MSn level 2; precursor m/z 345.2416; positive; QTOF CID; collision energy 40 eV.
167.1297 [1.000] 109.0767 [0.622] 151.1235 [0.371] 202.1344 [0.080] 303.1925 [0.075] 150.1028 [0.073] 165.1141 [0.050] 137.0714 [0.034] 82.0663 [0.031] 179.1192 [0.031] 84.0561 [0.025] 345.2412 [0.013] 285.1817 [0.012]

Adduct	[M+H]+
Formula	C18H28N6O
Rdbe	8
Smiles	Cc1nn(C(C)C)c(C)c1CC(=O)N1CCC(c2nncn2C)CC1
